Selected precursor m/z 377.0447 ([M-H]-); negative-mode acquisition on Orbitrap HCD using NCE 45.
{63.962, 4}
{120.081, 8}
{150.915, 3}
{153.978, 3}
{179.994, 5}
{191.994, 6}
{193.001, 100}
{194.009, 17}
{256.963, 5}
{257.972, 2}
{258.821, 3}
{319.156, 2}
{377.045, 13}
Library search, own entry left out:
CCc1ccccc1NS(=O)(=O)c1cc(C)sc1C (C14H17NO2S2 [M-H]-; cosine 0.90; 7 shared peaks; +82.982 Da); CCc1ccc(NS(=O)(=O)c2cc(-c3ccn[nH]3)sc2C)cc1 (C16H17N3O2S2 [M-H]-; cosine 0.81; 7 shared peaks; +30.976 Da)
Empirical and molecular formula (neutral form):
C17H18N2O2S3
Peak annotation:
256.963 C9H7NO2S3-; 194.009 C9H8NS2-; 193.001 C9H7NS2-; 191.994 C9H6NS2-; 179.994 C8H6NS2-; 120.081 C8H10N-; 63.962 O2S-
Top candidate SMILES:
CCc1ccccc1NS(=O)(=O)c1cc(-c2nc(C)cs2)sc1C
